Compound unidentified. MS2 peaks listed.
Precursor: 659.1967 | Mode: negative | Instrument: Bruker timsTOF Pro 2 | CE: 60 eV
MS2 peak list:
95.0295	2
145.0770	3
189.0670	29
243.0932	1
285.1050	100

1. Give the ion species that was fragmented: [2M-H]-
2. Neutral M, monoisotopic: 330.1016
3. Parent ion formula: C34H29F2N4O8-
4. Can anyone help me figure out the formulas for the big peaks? 189.0670 C10H9N2O2-, 145.0770 C9H9N2-
5. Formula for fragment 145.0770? C9H9N2-
6. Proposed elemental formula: C17H15FN2O4
7. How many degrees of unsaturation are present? 11
8. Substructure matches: carboxylic acid, amide, benzene ring, aryl fluoride
9. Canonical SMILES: O=C(O)CC(=O)NCc1cccc(NC(=O)c2cccc(F)c2)c1
